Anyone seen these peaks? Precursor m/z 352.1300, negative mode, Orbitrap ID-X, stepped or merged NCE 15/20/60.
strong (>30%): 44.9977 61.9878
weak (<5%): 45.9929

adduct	[M+HCOO]-
formula	C18H17N3O2
precursor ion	C19H18N3O4-
groups	amide; nitrile; benzene ring; pyridine
smiles	c1ccc(COc2ccc(C)nc2)cc1C(=O)N1CC(C#N)C1
